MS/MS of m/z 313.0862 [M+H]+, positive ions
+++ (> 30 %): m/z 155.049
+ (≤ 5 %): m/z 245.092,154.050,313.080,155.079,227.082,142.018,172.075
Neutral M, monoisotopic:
312.0793
Possible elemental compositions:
C14H12N6OS (-1.3 ppm), C10H14F6O4 (-2.3 ppm), C12H18ClFO6 (+4.3 ppm); 33 CHNOPSFCl formulas within 5 ppm
What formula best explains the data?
C14H12N6OS
Label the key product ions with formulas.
155.049 C11H7O+
Anyone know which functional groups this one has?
amide, benzene ring
What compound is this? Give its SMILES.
Cn1nnc(NC(=S)NC(=O)c2ccc3ccccc3c2)n1
Which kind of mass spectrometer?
Orbitrap ID-X
Energy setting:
20% (normalized)
